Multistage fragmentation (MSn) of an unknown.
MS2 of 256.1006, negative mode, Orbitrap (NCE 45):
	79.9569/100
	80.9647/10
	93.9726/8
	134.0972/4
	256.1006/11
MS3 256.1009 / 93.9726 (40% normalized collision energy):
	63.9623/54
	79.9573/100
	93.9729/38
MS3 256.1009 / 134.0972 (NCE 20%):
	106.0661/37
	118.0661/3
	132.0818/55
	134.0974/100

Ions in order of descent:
C12H18NO3S-, minus C11H16N gives CH2O3S-
C12H18NO3S-, minus C3H6O3S gives C9H12N-
1. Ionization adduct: [M-H]-
2. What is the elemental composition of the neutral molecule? C12H19NO3S
3. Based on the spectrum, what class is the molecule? Benzenoids > Benzene and substituted derivatives > Toluenes
4. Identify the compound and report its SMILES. CCN(CCCS(=O)(=O)O)c1cccc(C)c1
